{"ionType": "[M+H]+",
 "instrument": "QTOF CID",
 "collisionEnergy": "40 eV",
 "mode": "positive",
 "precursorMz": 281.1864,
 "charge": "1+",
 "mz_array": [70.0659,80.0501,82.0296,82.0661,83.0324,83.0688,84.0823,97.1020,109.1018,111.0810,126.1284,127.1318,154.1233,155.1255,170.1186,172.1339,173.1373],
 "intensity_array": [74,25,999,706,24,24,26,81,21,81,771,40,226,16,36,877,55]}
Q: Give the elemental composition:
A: C15H24N2O3
Q: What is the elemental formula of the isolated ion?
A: C15H25N2O3+
Q: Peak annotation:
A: 172.1339 C9H18NO2+, 154.1233 C9H16NO+, 126.1284 C8H16N+, 111.0810 C7H11O+, 97.1020 C7H13+, 82.0661 C5H8N+, 82.0296 C4H4NO+, 70.0659 C4H8N+
Q: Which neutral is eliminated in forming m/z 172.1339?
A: C6H7NO
Q: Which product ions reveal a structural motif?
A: 84.0823 = tetrahydropyridinium (piperidine type)
Q: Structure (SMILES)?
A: CCc1nocc1CN1CCC(C(C)(C)C(=O)O)CC1
